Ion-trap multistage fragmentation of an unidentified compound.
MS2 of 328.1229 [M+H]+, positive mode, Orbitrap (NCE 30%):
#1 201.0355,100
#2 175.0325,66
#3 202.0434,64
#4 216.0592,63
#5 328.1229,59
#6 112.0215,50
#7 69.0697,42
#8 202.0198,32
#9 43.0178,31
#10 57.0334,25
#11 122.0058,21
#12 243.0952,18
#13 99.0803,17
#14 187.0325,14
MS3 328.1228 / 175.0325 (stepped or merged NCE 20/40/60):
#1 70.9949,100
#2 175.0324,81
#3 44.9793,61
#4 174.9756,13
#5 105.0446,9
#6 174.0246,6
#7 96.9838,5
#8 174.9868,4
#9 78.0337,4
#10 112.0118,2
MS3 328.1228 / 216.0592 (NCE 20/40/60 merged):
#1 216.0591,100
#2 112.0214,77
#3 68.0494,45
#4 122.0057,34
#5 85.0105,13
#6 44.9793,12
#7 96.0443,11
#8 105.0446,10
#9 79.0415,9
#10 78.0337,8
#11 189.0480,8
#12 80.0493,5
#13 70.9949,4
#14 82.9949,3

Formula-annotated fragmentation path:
C16H18N5OS+, minus C5H8N2O gives C11H10N3S+
MolecularFormula: C16H17N5OS
Elucidated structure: c1cccc(-c2nc(-c3cn(CC4(CC)COC4)nn3)cs2)n1
